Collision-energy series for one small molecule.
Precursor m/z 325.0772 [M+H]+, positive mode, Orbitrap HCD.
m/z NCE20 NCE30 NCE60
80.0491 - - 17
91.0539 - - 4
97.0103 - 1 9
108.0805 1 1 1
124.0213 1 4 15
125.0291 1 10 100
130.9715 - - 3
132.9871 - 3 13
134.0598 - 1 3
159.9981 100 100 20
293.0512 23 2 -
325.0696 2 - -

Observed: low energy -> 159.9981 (C6H7ClNS+) base peak; high energy -> 125.0291 (C6H7NS+) base peak.
Question: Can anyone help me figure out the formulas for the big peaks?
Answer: 293.0512 C14H14ClN2OS+; 159.9981 C6H7ClNS+; 132.9871 C5H6ClS+; 125.0291 C6H7NS+; 124.0213 C6H6NS+
Question: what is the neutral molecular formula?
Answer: C15H17ClN2O2S
Question: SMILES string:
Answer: c1(Cl)ccc(C(CNC(=O)Nc2ccccc2C)OC)s1
